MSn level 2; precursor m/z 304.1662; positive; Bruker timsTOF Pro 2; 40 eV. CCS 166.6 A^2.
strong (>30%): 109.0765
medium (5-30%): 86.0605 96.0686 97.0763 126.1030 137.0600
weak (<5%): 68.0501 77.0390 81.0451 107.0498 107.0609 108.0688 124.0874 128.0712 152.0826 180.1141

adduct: [M+H]+
formula: C16H21N3O3
smiles: COc1ccc(OCCC(=O)NCCc2nccn2C)cc1
